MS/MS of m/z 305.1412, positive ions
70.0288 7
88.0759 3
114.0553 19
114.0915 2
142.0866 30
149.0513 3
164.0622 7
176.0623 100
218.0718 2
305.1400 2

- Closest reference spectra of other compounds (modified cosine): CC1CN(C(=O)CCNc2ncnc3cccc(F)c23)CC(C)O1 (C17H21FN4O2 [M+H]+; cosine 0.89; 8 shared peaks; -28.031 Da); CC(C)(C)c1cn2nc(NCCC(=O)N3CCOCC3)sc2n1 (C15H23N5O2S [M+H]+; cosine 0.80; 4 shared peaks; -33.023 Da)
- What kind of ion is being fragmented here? [M+H]+
- Formula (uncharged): C15H17FN4O2
- Give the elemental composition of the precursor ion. C15H18FN4O2+
- Best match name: 3-[(5-fluoroquinazolin-4-yl)amino]-1-(morpholin-4-yl)propan-1-one
- Annotation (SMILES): O=C(CCNc1ncnc2cccc(F)c12)N1CCOCC1
- Instrument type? Bruker timsTOF Pro 2
- Collision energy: 40 eV
- CCS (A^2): 170.8
